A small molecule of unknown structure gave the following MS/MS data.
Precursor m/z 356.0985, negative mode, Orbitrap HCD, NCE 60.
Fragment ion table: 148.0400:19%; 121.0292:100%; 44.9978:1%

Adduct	[M+HCOO]-
Formula	C14H17NO7
Smiles	N#CCc1ccc(O)cc1OC1OC(CO)C(O)C(O)C1O
Name	Ehretioside B
